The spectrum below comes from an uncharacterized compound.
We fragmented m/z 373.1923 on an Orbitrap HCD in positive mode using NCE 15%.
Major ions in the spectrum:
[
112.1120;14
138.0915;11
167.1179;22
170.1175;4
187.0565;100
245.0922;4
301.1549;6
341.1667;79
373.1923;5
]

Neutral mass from [M+H]+: 373.1923 - 1.0073 = 372.1850 Da.
Candidates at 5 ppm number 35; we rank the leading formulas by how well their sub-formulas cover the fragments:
C18H26F2N2O4 -2.8 ppm, 96%
C14H31ClFN4O2P -1.9 ppm, 86%
C12H28N4O9 -1.6 ppm, 80%
C18H26F2N2O4 was retained as the molecular formula: -2.8 ppm, RDBE 6, best fragment agreement.
Working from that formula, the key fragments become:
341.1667 C17H23F2N2O3+, loss of methanol (CH4O)
301.1549 C17H21N2O3+, loss of CH6F2O
187.0565 C9H9F2O2+, loss of C9H18N2O2
170.1175 C9H16NO2+, loss of C9H11F2NO2
167.1179 C9H15N2O+, loss of C9H12F2O3
138.0915 C8H12NO+, loss of C10H15F2NO3
112.1120 C7H14N+, loss of C11H13F2NO4
Which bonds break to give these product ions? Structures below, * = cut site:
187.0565 *Cc1ccc(OC)c(OC(F)F)c1
170.1175 *C(=O)N1CCCC(C)(OC)CC1
167.1179 *CNC(=O)N1CCCC(*)(C)CC1
138.0915 *C(=O)N1CCCC(*)(C)CC1
Correct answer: COc1ccc(CNC(=O)N2CCCC(C)(OC)CC2)cc1OC(F)F with formula C18H26F2N2O4
